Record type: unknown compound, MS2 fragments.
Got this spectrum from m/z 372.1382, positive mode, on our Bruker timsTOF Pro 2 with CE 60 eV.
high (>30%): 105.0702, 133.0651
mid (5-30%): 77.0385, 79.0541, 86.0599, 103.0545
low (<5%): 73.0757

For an [M+H]+ ion, the uncharged species has mass 372.1382 - 1.0073 = 371.1309 Da.
94 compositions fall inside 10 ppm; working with C19H21N3O3S (+1.5 ppm; RDBE 11).
Reading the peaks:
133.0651 C9H9O+, loss of C10H13N3O2S
105.0702 C8H9+, loss of C11H13N3O3S
103.0545 C8H7+, loss of C11H15N3O3S
86.0599 C4H8NO+, loss of C15H14N2O2S
79.0541 C6H7+, loss of C13H15N3O3S
77.0385 C6H5+, loss of C13H17N3O3S; phenyl
Q: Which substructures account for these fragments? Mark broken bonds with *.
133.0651 *C(=O)c1ccc(CC)cc1
105.0702 *c1ccc(CC)cc1
103.0545 *c1ccc(CC)cc1
79.0541 *c1ccc(*)cc1
The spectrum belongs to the C19H21N3O3S compound CCc1ccc(C(=O)Nc2sccc2C(=O)N2CCNC(=O)CC2)cc1.
